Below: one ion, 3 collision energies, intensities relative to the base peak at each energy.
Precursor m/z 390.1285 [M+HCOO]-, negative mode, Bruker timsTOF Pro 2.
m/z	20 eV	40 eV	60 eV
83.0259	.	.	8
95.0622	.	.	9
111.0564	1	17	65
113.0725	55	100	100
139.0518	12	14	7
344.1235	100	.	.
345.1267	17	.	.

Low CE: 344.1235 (C15H17F3N3O3-) most intense. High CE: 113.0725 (C5H9N2O-) most intense.
FRAGMENTS	344.1235 C15H17F3N3O3-; 139.0518 C6H7N2O2-; 113.0725 C5H9N2O-; 111.0564 C5H7N2O-
FORMULA	C15H18F3N3O3
SMILES	COc1ccc(CNC(=O)NCC(=O)NC2CC2)c(C(F)(F)F)c1
